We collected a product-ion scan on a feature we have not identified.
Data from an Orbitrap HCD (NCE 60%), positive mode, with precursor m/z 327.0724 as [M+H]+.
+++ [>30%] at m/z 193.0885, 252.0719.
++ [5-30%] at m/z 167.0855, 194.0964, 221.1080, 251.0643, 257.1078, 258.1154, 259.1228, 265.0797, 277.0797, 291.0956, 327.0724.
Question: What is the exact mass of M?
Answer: 326.0644
Question: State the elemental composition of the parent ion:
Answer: C18H16ClN2S+
Question: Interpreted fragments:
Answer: 291.0956 C18H15N2S+, 277.0797 C17H13N2S+, 265.0797 C16H13N2S+, 257.1078 C18H13N2+, 252.0719 C15H12N2S+
Question: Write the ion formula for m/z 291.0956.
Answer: C18H15N2S+
Question: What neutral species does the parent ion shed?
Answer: ClH (hydrogen chloride) to 291.0956
Question: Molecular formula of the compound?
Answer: C18H15ClN2S
Question: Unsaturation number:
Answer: 12
Question: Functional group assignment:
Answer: thioether, benzene ring, imidazole
Question: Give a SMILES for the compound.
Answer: ClC1CSc2nc(-c3ccccc3)c(-c3ccccc3)n2C1
Question: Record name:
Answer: 6-Chloro-2,3-diphenyl-6,7-dihydro-5H-imidazo[2,1-b][1,3]thiazine
